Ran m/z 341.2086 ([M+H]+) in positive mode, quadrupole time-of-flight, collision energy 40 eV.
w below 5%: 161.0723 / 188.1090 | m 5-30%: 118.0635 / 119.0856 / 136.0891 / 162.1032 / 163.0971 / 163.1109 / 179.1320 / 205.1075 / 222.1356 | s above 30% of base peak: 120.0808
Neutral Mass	340.2012
Precursor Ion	C18H25N6O+
Fragments	222.1356 C10H16N5O+; 163.0971 C8H11N4+; 162.1032 C9H12N3+; 120.0808 C8H10N+; 118.0635 C8H8N+
Formula	C18H24N6O
Rdbe	10
Groups	aniline nitrogen, urea, pyridine, piperazine, pyrimidine
Smiles	Cc1nccc(N2CCN(C(=O)NCCc3ccncc3C)CC2)n1
